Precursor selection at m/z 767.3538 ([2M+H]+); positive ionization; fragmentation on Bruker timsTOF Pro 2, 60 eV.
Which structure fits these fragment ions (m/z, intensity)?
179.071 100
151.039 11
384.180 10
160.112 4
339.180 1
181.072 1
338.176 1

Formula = C22H25NO5
Fragments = 384.180 C22H26NO5+, 179.071 C10H11O3+, 160.112 C11H14N+, 151.039 C8H7O3+
Groups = carboxylic acid; amide; methoxy; benzene ring; piperidine
Smiles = C1(C(=O)O)(c2ccccc2)CCN(C(=O)c2ccc(OCC)c(OC)c2)CC1
